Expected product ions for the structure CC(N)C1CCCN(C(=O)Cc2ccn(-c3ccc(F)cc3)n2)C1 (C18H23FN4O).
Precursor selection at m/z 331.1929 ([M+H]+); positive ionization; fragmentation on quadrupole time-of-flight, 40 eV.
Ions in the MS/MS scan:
205.0778; 29 [C11H10FN2O+]
203.0622; 1000 [C11H8FN2O+]
175.0673; 788 [C10H8FN2+]
148.0572; 46
129.1393; 28 [C7H17N2+]
112.1128; 192 [C7H14N+]
Collision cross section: 171.5
